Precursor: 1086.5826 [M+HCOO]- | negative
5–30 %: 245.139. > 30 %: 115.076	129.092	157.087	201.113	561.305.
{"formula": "C53H87NO19", "fragments": "157.087 C8H13O3-; 129.092 C7H13O2-; 115.076 C6H11O2-", "rdbe": "11", "np_class": "Polyketides; Macrolides", "smiles": "CCC1OC(=O)CC(OC(C)=O)C(C)C(OC2OC(C)C(OC3CC(C)(O)C(OC(=O)CC(C)C)C(C)O3)C(N(C)C)C2O)C(CC=O)CC(C)C(=O)C=CC(C)=CC1COC1OC(C)C(O)C(OC)C1OC", "name": "Tylvalosin", "instrument": "Orbitrap ID-X, MSn scans merged into one pseudo-MS2", "collision_energy": "NCE 15/20/40/60 merged"}
